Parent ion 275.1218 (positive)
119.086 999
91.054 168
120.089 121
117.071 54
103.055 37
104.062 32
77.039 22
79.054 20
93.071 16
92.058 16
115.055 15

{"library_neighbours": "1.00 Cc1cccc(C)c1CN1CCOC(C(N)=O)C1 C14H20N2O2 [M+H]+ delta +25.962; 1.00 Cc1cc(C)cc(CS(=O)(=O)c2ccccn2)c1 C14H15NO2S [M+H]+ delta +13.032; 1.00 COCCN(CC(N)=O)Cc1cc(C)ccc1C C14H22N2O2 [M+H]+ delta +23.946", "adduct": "[M+H]+", "formula": "C15H18N2OS", "fragments": "119.086 C9H11+; 117.071 C9H9+; 104.062 C8H8+; 103.055 C8H7+; 91.054 C7H7+", "smiles": "Cc1ccc(C)c(CSCc2nnc(C3CC3)o2)c1", "instrument": "Bruker timsTOF Pro 2", "collision_energy": "40 eV", "ccs": "159.8"}
